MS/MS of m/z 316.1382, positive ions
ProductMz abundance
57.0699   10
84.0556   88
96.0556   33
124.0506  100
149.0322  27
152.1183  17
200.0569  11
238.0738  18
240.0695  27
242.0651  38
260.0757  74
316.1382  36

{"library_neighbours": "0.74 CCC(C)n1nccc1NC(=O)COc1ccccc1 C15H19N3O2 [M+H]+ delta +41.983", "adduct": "[M+H]+", "formula": "C13H16F3N5O", "fragments": "260.0757 C9H9F3N5O+; 124.0506 C5H6N3O+; 84.0556 C3H6N3+", "diagnostic_ions": "57.0699 = butyl cation", "smiles": "CCCCn1nccc1NC(=O)Cn1ccc(C(F)(F)F)n1", "instrument": "Orbitrap ID-X", "collision_energy": "NCE 30%"}
